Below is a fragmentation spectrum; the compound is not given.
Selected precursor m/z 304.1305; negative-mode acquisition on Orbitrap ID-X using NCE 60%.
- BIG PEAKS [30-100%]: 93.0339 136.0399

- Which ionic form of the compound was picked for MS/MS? [M-H]-
- Neutral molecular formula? C15H19N3O4
- Report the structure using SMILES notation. CC1CCNC(=O)C1NC(=O)COc1ccc(C(N)=O)cc1
